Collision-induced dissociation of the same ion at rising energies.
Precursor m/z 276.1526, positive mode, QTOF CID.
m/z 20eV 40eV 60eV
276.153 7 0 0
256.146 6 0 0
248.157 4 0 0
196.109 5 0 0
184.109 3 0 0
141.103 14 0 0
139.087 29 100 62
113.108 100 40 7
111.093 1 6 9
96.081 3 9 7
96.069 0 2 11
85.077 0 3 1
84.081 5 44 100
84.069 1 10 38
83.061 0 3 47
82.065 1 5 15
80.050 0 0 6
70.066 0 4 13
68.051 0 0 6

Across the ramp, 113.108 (C6H13N2+) is the base peak at the low end and 84.081 (C5H10N+) at the high end.
adduct	[M+H]+
fragments	141.103 C7H13N2O+, 113.108 C6H13N2+, 96.069 C5H8N2+, 84.081 C5H10N+, 84.069 C4H8N2+, 83.061 C4H7N2+, 82.065 C5H8N+, 70.066 C4H8N+
formula	C12H19F2N3O2
smiles	CC(F)(F)CCNC(=O)N1CCN(C2CC2)C(=O)C1
name	4-cyclopropyl-N-(3,3-difluorobutyl)-3-oxopiperazine-1-carboxamide
